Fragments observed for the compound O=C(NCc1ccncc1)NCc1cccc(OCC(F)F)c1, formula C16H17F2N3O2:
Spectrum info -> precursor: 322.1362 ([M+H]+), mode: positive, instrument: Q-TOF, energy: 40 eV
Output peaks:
80.0493 7 C5H6N+
93.0575 12 C6H7N+
107.0606 19 C6H7N2+
109.0763 3 C6H9N2+
135.0557 100 C7H7N2O+
151.0752 2
171.0619 20 C9H9F2O+
